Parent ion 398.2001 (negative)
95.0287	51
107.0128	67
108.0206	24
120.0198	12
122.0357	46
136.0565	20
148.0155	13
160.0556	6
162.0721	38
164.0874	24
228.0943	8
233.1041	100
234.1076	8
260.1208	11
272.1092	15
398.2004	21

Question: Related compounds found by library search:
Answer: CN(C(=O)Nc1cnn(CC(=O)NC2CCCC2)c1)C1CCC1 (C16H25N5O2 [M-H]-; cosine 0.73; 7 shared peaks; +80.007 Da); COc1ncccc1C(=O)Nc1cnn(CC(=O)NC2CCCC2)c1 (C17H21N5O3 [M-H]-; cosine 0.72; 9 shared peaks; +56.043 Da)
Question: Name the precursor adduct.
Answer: [M-H]-
Question: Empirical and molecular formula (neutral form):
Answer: C21H26FN5O2
Question: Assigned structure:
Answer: c1(C2CCCN2C(=O)Nc2cnn(CC(=O)NC3CCCC3)c2)ccc(F)cc1
Question: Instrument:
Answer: Bruker timsTOF Pro 2
Question: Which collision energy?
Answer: 40 eV
Question: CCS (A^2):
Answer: 200.1
